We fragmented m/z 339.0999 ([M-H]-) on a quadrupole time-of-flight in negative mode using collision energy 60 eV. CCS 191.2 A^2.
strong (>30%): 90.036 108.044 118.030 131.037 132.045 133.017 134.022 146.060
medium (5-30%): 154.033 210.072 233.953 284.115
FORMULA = C18H16N2O5
GROUPS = carboxylic acid, amide, lactam, benzene ring
SMILES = O=C(O)COc1cccc(NC(=O)CN2Cc3ccccc3C2=O)c1
